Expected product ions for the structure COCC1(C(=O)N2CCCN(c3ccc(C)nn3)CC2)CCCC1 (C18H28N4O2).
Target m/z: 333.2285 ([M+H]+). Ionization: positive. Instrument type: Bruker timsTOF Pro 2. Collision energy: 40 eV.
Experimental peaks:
# mz Abundance
81.0701 100.0
113.0963 25.6
79.0544 10.6
193.1453 10.6
150.1031 5.6
83.0858 2.8
136.0874 2.5
CCS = 173.1
